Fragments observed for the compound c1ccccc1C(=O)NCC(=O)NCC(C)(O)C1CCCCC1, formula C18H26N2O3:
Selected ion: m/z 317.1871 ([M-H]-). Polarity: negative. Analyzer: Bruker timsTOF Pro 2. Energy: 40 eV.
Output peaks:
Large: m/z 113.036, 116.051, 134.061, 160.040, 177.067, 191.082
Medium: m/z 77.040, 120.045, 125.098, 132.046, 191.087, 299.175
CCS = 174.9
